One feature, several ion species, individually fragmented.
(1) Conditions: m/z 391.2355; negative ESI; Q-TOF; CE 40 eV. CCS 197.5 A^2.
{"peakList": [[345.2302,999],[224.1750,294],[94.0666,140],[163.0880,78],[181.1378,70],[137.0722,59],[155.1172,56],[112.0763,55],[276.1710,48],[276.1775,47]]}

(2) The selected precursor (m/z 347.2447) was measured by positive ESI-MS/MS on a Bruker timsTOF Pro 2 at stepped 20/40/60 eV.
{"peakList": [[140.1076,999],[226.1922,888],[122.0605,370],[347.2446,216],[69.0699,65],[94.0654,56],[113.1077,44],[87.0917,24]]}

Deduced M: 346.2373 from 391.2355 as [M+HCOO]-; 346.2374 from 347.2447 as [M+H]+.
- So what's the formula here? C19H30N4O2
- What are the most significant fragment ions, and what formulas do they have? from the [M+H]+ precursor, 226.1922 C12H24N3O+; 140.1076 C8H14NO+; 122.0605 C7H8NO+; 94.0654 C6H8N+; 69.0699 C5H9+
- Suggested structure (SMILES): Cc1cc(C)c(C(=O)N2CCN(CCNC(=O)C3CCCC3)CC2)[nH]1
